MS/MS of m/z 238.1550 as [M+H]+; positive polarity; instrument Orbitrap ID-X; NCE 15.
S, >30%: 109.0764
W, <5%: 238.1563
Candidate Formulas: C12H19N3O2 (0.0 ppm), C7H20ClN7 (+3.6 ppm), C9H20FN3O3 (-4.8 ppm)
Formula: C12H19N3O2
Fragments: 109.0764 C6H9N2+
Groups: carboxylic acid, tertiary amine, piperidine, pyrazole
Smiles: Cc1c(CN2CCCC(C(=O)O)C2)cnn1C
